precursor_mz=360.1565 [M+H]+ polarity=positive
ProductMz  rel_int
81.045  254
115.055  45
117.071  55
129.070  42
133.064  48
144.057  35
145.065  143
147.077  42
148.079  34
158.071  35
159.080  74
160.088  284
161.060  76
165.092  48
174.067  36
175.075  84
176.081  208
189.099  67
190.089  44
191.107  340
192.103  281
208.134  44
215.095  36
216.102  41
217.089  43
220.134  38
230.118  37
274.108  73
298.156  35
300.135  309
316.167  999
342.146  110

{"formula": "C18H21N3O5", "fragments": "316.167 C17H22N3O3+; 300.135 C16H18N3O3+; 192.103 C11H14NO2+; 191.107 C12H15O2+; 160.088 C9H10N3+", "neutral_losses": "CO2 (carbon dioxide) to 316.167; C2H4O2 (acetic acid) to 300.135", "smiles": "COc1cc2c(cc1OC)C(CC(=O)O)N(C(=O)Cn1cccn1)CC2", "name": "2-{6,7-dimethoxy-2-[2-(1H-pyrazol-1-yl)acetyl]-1,2,3,4-tetrahydroisoquinolin-1-yl}acetic acid", "instrument": "Bruker timsTOF Pro 2", "collision_energy": "20/40/60 eV combined", "ccs": "188.0"}
